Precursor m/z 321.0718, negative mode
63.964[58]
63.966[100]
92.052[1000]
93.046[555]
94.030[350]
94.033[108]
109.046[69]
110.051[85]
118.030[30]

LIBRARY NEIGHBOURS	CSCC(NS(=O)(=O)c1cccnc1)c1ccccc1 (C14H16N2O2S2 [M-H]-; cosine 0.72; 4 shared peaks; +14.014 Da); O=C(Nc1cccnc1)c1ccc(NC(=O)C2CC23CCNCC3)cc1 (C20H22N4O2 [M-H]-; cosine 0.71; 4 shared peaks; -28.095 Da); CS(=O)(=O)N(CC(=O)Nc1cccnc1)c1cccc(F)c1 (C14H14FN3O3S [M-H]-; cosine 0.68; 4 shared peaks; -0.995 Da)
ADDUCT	[M-H]-
CANDIDATE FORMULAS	C15H15FN2O3S (+1.0 ppm), C11H14N8S2 (+2.5 ppm), C10H11ClN10O (-4.7 ppm), C10H21F2O5PS (-7.6 ppm), C17H13F3O3 (-8.1 ppm); 84 CHNOPSFCl formulas within 10 ppm
FORMULA	C15H15FN2O3S
RDBE	9
SMILES	c1cccc(S(=O)(=O)CC(=O)NCCc2ccc(F)cc2)n1
INSTRUMENT	Bruker timsTOF Pro 2
COLLISION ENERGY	60 eV
CCS	173.6
